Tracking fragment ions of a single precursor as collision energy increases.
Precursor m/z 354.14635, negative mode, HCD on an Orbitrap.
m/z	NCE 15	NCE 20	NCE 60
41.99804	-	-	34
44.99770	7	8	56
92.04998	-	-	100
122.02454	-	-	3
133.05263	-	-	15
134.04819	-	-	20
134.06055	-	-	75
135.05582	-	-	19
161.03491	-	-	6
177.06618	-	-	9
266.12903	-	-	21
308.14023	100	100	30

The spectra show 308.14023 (C18H18N3O2-) as the strongest signal at low energy, with 92.04998 (C6H6N-) taking its place at high energy.
{"adduct": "[M+HCOO]-", "formula": "C18H19N3O2", "smiles": "CC(=O)Nc1ccc(C(=O)NCc2ccc(C3CC3)nc2)cc1"}
